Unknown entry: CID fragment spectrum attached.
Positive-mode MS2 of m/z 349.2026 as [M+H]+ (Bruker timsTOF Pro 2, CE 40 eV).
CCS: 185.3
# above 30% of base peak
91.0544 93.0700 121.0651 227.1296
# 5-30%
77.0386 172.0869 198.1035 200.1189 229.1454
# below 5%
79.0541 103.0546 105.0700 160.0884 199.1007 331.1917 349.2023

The [M+H]+ assignment implies a neutral mass of 349.2026 - 1.0073 = 348.1953 Da.
36 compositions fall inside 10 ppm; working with C21H24N4O (+0.9 ppm; RDBE 12).
Consistent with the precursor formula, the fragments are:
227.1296 C13H15N4+, loss of C8H10O
121.0651 C8H9O+, loss of C13H16N4
93.0700 C7H9+, loss of C14H16N4O
91.0544 C7H7+, loss of C14H18N4O; benzyl/tropylium
77.0386 C6H5+, loss of C15H20N4O; phenyl
Fragments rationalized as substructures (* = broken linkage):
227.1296 *N1CCCC(c2n[nH]c(-c3ccccc3)n2)C1
121.0651 *Cc1ccc(CO)cc1
77.0386 *c1ccccc1
Formula C21H24N4O - structure OCc1ccc(CN2CCCC(c3n[nH]c(-c4ccccc4)n3)C2)cc1.
